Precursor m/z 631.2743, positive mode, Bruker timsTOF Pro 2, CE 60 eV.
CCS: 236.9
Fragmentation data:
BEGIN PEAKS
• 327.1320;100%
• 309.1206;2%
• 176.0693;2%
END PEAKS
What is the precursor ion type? [2M+Na]+. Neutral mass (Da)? 304.1423. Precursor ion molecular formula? C32H40N4NaO8+. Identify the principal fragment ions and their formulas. 327.1320 C16H20N2NaO4+. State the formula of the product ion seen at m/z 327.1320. C16H20N2NaO4+. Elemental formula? C16H20N2O4. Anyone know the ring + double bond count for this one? 8. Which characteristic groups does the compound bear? carboxylic acid, amide, lactam, benzene ring. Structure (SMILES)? O=C(CN1CCCCCC1=O)NCc1cccc(C(=O)O)c1.
